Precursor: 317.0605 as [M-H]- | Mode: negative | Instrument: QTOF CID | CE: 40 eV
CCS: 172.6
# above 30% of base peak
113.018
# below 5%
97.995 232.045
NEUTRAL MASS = 318.0674
CANDIDATE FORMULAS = C15H14N2O4S (+1.1 ppm), C10H15ClN6O2S (+3.8 ppm), C17H12F2O4 (-8.1 ppm), C12H16Cl2N4O2 (+8.6 ppm); 77 CHNOPSFCl formulas within 10 ppm
FORMULA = C15H14N2O4S
FRAGMENTS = 113.018 C4H5N2S-
GROUPS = carboxylic acid, amide, benzene ring, thiazole
SMILES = O=C(Cc1ccc2c(c1)CCO2)NCc1nc(C(=O)O)cs1
